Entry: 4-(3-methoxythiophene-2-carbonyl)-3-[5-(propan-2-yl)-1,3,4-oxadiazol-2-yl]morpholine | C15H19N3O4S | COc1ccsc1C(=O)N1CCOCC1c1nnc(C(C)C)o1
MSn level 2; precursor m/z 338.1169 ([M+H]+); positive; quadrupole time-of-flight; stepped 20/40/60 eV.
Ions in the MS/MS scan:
  142.9974; 5%
  141.0011; 100%
  125.9774; 17%
  97.9823; 3%
